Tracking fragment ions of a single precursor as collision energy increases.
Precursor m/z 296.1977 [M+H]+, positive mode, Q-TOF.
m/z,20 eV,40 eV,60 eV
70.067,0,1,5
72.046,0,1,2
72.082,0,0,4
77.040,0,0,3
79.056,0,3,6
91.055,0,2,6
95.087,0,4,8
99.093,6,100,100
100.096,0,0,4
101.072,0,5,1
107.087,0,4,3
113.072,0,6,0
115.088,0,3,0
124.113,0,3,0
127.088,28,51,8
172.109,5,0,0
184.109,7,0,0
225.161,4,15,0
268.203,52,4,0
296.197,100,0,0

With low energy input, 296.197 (C15H26N3O3+) is the prominent product ion; with high energy input, 99.093 (C5H11N2+) is.
Question: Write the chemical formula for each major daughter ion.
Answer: 268.203 C14H26N3O2+; 225.161 C12H21N2O2+; 127.088 C6H11N2O+; 99.093 C5H11N2+
Question: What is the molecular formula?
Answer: C15H25N3O3
Question: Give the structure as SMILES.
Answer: CN1CCN(CC(=O)NCC23CCCC2OCC3)CC1=O
